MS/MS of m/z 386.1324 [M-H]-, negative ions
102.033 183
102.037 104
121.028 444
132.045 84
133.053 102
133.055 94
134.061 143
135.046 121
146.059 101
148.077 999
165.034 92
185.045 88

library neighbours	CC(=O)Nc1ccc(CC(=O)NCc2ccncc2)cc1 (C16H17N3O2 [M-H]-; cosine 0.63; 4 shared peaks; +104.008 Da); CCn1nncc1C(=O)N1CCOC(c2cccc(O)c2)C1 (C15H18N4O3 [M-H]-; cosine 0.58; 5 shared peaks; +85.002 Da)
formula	C20H19F2N3O3
fragments	148.077 C9H10NO-, 134.061 C8H8NO-, 133.053 C8H7NO-, 121.028 C7H5O2-, 102.033 C7H4N-
smiles	N#Cc1cccc(CNC(=O)N2CCOC(c3cccc(OC(F)F)c3)C2)c1
name	N-[(3-cyanophenyl)methyl]-2-[3-(difluoromethoxy)phenyl]morpholine-4-carboxamide
instrument	Bruker timsTOF Pro 2
collision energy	60 eV
ccs	191.5
